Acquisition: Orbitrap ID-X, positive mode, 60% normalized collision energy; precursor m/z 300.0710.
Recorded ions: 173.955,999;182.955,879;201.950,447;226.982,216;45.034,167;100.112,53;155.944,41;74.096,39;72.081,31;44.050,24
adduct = [M+H]+
formula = C12H18BrN3O
smiles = C(C)N(CC)CCNC(=O)c1ccc(Br)cn1
name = 5-bromo-N-(2-(diethylamino)ethyl)picolinamide
